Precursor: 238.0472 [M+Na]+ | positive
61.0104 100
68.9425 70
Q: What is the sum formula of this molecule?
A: C12H9NO3
Q: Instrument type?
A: Orbitrap ID-X
Q: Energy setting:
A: 60% (normalized)
